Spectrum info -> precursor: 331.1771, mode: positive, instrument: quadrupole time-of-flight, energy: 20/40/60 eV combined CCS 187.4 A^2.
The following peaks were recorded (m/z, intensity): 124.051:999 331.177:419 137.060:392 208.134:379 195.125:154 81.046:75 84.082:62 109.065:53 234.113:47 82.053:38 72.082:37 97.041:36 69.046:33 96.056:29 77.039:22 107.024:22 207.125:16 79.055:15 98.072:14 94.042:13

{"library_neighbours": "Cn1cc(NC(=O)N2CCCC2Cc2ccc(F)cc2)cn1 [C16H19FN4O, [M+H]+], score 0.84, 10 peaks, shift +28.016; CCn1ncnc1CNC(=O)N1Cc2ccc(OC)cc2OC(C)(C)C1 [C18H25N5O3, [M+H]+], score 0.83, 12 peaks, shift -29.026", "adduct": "[M+H]+", "formula": "C17H22N4O3", "fragments": "234.113 C13H16NO3+; 208.134 C12H18NO2+; 195.125 C9H15N4O+; 137.060 C8H9O2+; 124.051 C5H6N3O+; 109.065 C7H9O+; 84.082 C5H10N+; 81.046 C4H5N2+", "groups": "methoxy; urea; benzene ring; pyrazole", "smiles": "C1(C)(C)CN(C(=O)Nc2cnn(C)c2)Cc2ccc(OC)cc2O1"}
